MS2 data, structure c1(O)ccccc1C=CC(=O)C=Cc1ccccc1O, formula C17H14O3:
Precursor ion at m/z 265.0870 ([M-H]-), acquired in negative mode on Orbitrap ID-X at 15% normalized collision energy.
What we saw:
strong (>30%): 119.0498 [C8H7O-]
medium (5-30%): 265.0860 [C17H13O3-] 159.0446 145.0290 [C9H5O2-]
weak (<5%): 93.0341 [C6H5O-]
